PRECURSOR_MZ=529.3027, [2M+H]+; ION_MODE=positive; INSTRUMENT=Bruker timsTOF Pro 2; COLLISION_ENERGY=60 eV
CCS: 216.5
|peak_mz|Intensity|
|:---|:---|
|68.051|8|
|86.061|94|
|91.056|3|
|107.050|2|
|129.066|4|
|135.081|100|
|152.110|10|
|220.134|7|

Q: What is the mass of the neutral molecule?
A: 264.1474
Q: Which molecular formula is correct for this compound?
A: C14H20N2O3
Q: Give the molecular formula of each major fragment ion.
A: 220.134 C13H18NO2+; 135.081 C9H11O+; 129.066 C5H9N2O2+; 91.056 C7H7+; 86.061 C4H8NO+; 68.051 C4H6N+
Q: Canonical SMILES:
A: CCOc1cccc(CNC(=O)C2CC(O)CN2)c1
